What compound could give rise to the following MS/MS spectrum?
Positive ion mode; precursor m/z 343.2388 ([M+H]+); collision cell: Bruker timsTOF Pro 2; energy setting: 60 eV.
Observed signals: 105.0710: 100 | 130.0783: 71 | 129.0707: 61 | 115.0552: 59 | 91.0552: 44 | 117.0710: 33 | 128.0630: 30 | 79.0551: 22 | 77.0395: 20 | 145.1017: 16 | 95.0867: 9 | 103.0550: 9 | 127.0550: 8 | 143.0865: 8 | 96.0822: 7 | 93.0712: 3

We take [M+H]+, so the intact neutral weighs 343.2388 - 1.0073 = 342.2315 Da.
Mass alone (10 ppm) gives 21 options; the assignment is C21H30N2O2, error +2.3 ppm, RDBE 8.
Main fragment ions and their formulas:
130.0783 C10H10+, loss of C11H21N2O2
129.0707 C10H9+, loss of C11H22N2O2
128.0630 C10H8+, loss of C11H23N2O2
117.0710 C9H9+, loss of C12H22N2O2
115.0552 C9H7+, loss of C12H24N2O2
105.0710 C8H9+, loss of C13H22N2O2
91.0552 C7H7+, loss of C14H24N2O2; benzyl/tropylium
Which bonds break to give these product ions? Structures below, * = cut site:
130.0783 *c1ccccc1C1CC(*)C1
129.0707 *c1ccccc1C1CC(*)C1
128.0630 *c1ccccc1C1CC(*)C1
105.0710 *C(*)c1ccccc1C
Answer: C21H30N2O2, COCC1(C2CCC2)CN(C(=O)NC2CC(c3ccccc3C)C2)C1
